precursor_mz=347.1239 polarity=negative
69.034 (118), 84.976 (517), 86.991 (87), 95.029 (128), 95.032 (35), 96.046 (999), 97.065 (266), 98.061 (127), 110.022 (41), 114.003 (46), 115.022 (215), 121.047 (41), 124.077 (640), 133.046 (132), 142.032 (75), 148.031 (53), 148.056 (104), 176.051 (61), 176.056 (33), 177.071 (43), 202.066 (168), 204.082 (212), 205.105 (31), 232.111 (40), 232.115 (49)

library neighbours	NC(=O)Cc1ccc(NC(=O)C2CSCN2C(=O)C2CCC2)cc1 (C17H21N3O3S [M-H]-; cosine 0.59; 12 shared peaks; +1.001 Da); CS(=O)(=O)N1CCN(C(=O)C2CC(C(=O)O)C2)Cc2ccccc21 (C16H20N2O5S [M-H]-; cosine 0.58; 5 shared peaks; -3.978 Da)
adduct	[M-H]-
formula	C18H21FN2O2S
precursor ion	C18H20FN2O2S-
fragments	124.077 C7H10NO-; 115.022 C5H7OS-; 97.065 C6H9O-; 96.046 C5H6NO-; 84.976 C3HOS-
smiles	O=C(C1CCC1)N1CSCC1C(=O)NC1CC1c1ccc(F)cc1
instrument	Bruker timsTOF Pro 2
collision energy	60 eV
ccs	185.5
